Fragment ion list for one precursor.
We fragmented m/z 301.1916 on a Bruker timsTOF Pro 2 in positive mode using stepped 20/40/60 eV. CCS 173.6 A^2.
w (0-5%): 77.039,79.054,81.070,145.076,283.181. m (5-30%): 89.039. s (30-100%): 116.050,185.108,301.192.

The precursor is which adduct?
[M+H]+
Based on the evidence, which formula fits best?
C18H24N2O2
Translate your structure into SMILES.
CC1(O)CCOCC1C1CCCN1Cc1ccc(C#N)cc1
